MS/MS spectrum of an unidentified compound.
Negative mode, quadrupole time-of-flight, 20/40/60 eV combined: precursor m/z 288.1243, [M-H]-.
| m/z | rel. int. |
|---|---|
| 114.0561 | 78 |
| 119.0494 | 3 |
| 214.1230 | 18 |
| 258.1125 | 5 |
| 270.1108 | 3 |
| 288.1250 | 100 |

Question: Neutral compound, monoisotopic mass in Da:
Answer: 289.1314
Question: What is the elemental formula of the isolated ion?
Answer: C16H18NO4-
Question: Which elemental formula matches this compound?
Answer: C16H19NO4
Question: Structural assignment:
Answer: O=C(O)C1CCN(C(=O)CC2OCCc3ccccc32)C1
